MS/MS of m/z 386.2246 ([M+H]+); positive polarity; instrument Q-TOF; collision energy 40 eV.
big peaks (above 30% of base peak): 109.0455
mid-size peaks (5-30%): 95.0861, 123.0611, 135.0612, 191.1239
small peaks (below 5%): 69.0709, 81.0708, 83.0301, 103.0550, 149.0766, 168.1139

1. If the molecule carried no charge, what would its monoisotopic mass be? 385.2166
2. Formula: C22H28FN3O2
3. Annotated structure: O=C(N1CCOC(Cn2cccn2)C1)C1(Cc2cccc(F)c2)CCCCC1
4. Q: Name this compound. 4-{1-[(3-fluorophenyl)methyl]cyclohexanecarbonyl}-2-[(1H-pyrazol-1-yl)methyl]morpholine
